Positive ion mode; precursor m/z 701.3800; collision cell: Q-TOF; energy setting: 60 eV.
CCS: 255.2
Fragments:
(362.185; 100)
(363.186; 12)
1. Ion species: [2M+Na]+
2. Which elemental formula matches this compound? C20H25N3O2
